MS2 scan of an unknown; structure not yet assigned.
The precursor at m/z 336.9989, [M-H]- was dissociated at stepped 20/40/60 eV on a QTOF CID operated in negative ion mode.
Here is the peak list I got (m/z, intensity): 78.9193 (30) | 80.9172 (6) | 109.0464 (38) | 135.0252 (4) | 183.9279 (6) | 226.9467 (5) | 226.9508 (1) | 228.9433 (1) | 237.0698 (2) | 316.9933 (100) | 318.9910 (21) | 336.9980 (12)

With [M-H]- as the ion type, we get M = 336.9989 + 1.0073 = 338.0062.
Elemental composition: C14H12BrFN2O2, -1.3 ppm, RDBE 9.
Breaking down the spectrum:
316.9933 C14H10BrN2O2-, loss of hydrogen fluoride (FH)
226.9467 C7H4BrN2O2-, loss of C7H7F
183.9279 C5HBrN2O-, loss of C9H10FO
135.0252 C8H4FO-, loss of C6H7BrN2O
109.0464 C7H6F-, loss of C7H5BrN2O2
78.9193 Br-, loss of C14H11FN2O2; bromide
Hence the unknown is Cn1cc(NC(=O)Cc2ccccc2F)cc(Br)c1=O, corresponding to C14H12BrFN2O2.
